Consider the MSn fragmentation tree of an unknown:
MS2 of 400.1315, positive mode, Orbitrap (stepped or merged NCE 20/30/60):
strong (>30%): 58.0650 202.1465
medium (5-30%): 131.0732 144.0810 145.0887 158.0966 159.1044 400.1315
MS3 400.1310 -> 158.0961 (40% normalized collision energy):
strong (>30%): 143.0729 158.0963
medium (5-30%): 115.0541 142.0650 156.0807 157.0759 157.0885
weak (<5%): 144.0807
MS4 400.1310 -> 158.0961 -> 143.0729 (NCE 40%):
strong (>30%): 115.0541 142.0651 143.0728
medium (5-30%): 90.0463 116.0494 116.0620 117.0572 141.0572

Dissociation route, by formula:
C18H21F3N3O2S+ -(C7H9F3N2O2S)-> C11H12N+ -(CH3)-> C10H9N+
{"adduct": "[M+H]+", "formula": "C18H20F3N3O2S", "smiles": "Cc1ccc2c(c1)C1CN(C)CCC1N2S(=O)(=O)c1c[nH]c(C(F)(F)F)c1"}
